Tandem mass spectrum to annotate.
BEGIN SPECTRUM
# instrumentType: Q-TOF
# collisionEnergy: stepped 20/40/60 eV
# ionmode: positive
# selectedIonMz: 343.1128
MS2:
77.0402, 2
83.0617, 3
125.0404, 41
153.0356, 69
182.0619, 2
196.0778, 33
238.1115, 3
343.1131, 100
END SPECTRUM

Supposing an [M+H]+ ion, M works out to 343.1128 - 1.0073 = 342.1055 Da.
Got 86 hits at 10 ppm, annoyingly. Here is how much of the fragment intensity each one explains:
C13H13F3N6O2 +0.9 ppm, 100%
C15H19FN2O4S +1.7 ppm, 100%
C16H15FN6S -2.3 ppm, 100%
C18H16ClFN4 +2.3 ppm, 100%
Explained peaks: C15H19FN2O4S ties C13H13F3N6O2. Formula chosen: C15H19FN2O4S (+1.7 ppm, RDBE 7).
Fragment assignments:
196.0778 C10H11FNO2+, loss of C5H9NO2S
153.0356 C8H6FO2+, loss of C7H14N2O2S
125.0404 C7H6FO+, loss of C8H14N2O3S
Matched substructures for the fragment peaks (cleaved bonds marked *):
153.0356 *Cc1ccc(C(=O)O)cc1F
125.0404 *C(=O)c1ccc(*)c(F)c1
Note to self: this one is O=C(O)c1ccc(CN2CCN(S(=O)(=O)C3CC3)CC2)c(F)c1, C15H19FN2O4S.
